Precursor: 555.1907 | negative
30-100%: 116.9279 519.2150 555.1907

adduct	[M+Cl]-
formula	C28H37ClO7
smiles	CCC(=O)OCC(=O)C1(OC(=O)CC)C(C)CC2C3CCC4=CC(=O)C=CC4(C)C3(Cl)C(O)CC21C
name	Beclomethasone dipropionate
instrument	Orbitrap ID-X
collision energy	NCE 15
